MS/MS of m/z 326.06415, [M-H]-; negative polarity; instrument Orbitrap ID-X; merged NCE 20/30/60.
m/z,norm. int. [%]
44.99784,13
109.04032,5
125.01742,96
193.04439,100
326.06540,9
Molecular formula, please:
C13H17N3O3S2
Which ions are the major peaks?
193.04439 C9H9N2OS-; 125.01742 C5H5N2S-
What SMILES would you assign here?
O=C(Nc1nc2c(s1)CN(S(=O)(=O)C1CC1)CC2)C1CC1
